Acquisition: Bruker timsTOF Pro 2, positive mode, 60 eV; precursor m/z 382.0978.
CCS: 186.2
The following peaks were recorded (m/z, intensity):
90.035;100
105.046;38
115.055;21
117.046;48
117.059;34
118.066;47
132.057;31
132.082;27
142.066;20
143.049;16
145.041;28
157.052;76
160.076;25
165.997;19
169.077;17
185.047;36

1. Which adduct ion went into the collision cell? [M+H]+
2. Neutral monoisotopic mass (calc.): 381.0896
3. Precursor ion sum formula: C18H16N5O3S+
4. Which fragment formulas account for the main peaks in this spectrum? 185.047 C9H5N4O+; 157.052 C8H5N4+; 118.066 C8H8N+; 117.059 C8H7N+; 90.035 C6H4N+
5. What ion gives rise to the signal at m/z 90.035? C6H4N+
6. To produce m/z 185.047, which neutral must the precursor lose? C9H11NO2S
7. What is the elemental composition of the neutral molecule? C18H15N5O3S
8. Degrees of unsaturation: 14
9. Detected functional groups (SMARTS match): amide, sulfonamide, benzene ring
10. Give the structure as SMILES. CC1Cc2ccccc2N1C(=O)c1nc2n(n1)-c1ccccc1S(=O)(=O)N2
